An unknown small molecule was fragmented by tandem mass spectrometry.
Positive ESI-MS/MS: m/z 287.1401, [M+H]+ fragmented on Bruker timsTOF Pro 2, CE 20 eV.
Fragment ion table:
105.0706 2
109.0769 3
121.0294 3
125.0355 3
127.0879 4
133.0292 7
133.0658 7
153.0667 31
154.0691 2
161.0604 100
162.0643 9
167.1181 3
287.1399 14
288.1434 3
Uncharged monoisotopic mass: 286.1317. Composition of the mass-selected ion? C16H19N2O3+. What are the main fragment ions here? 161.0604 C10H9O2+, 153.0667 C7H9N2O2+, 133.0658 C9H9O+, 133.0292 C8H5O2+, 127.0879 C6H11N2O+. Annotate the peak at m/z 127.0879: C6H11N2O+. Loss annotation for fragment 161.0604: C6H10N2O. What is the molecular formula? C16H18N2O3. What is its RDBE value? 9. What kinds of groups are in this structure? amide, alcohol, nitrile, benzene ring, pyrrolidine. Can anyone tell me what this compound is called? 2-{3-hydroxy-1-[2-(prop-2-en-1-yloxy)benzoyl]pyrrolidin-3-yl}acetonitrile. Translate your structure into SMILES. C=CCOc1ccccc1C(=O)N1CCC(O)(CC#N)C1.
